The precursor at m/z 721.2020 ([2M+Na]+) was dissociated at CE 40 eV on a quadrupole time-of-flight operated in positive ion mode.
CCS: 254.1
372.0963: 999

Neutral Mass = 349.1060
Formula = C17H17F2N3OS
Precursor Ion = C34H34F4N6NaO2S2+
